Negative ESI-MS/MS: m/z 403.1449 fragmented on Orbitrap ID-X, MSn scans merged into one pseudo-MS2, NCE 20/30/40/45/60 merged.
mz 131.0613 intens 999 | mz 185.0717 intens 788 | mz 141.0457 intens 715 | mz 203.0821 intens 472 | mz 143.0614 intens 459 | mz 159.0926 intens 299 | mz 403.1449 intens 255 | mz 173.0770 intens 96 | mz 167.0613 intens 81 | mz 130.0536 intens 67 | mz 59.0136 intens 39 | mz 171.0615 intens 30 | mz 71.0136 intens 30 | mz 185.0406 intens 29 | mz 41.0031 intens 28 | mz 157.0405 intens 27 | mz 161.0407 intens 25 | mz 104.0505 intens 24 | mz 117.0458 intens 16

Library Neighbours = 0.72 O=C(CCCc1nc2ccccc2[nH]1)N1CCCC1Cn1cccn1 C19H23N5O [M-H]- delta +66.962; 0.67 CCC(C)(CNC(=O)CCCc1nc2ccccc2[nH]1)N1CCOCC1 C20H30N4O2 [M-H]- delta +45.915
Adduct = [M-H]-
Neutral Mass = 404.1536
Formula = C24H21FN2O3
Fragments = 203.0821 C11H11N2O2-; 185.0717 C11H9N2O-; 173.0770 C12H10F-; 167.0613 C11H7N2-; 159.0926 C10H11N2-; 143.0614 C9H7N2-; 141.0457 C9H5N2-; 131.0613 C8H7N2-
Diagnostic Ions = 59.0136 = acetate or sugar cross-ring ion
Smiles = CC(C(=O)Nc1cc(C#N)ccc1CCCC(=O)O)c1ccc(F)c2ccccc12
Name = ONO-AE3-208
